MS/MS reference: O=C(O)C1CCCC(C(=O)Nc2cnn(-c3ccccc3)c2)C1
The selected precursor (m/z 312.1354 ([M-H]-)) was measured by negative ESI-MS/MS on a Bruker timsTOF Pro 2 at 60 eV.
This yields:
- high [> 30 %]: 77.0404, 116.0514, 130.0528, 131.0599, 135.0247, 141.0444, 184.0512, 190.0752
- mid [5–30 %]: 82.0164, 92.0520, 107.0509, 108.0233, 109.0686, 129.0486, 133.0774, 190.0813
Collision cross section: 180.4
